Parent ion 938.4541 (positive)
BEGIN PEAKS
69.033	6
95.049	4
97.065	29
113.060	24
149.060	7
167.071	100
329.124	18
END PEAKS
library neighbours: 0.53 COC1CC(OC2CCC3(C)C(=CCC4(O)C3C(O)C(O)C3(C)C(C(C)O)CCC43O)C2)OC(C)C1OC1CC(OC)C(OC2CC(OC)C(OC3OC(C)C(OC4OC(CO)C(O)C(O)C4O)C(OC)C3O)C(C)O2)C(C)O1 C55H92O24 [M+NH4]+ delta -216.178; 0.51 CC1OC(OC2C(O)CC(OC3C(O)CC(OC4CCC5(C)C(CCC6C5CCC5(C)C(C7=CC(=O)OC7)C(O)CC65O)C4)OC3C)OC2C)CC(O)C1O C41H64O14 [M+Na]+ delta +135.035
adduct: [M+NH4]+
formula: C50H64O16
precursor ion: C50H68NO16+
class: Macrolides and analogues
smiles: COc1cccc(C)c1C(=O)OC1CC(OC2C(O)CC(OC3CCCC4C3C=CC3CCCCC=CC5C=C(C(=O)O)C(C)CC56OC(=O)C(=C6O)OC(=O)C34C)OC2C)OC(C)C1O
name: Deschlorothricin
instrument: Orbitrap ID-X
collision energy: merged NCE 15/20/60
